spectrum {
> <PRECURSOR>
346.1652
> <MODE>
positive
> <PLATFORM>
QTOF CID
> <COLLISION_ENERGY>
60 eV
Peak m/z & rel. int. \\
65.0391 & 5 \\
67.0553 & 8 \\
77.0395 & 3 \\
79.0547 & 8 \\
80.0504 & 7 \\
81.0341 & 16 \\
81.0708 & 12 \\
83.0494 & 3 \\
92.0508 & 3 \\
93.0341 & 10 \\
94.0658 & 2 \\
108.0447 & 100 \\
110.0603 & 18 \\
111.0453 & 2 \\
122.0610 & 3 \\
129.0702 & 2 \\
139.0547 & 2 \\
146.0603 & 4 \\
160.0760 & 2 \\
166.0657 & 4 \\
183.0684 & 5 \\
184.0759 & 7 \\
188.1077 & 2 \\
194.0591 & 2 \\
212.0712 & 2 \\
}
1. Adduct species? [M+H]+
2. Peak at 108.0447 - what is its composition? C6H6NO+
3. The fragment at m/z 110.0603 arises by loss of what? C13H16O4
4. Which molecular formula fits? C19H23NO5
5. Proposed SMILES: C1(Oc2ccc(NC(=O)C3(C(=O)O)CC=CC3)cc2)CCCCC1O
